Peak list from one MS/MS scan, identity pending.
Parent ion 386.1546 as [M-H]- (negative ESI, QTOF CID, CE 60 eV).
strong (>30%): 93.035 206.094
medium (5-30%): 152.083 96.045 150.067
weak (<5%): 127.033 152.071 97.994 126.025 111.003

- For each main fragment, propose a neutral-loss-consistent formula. 127.033 C5H7N2S-; 96.045 C5H6NO-; 93.035 C6H5O-
- Fragment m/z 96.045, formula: C5H6NO-
- What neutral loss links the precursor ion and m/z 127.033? C15H17NO3
- Based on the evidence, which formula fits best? C20H25N3O3S
- Calculate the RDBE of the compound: 10
- Groups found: amide, benzene ring, piperidine, thiazole
- Canonical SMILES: n1cc(CC)sc1NC(=O)C1CCCN(C(=O)CCOc2ccccc2)C1
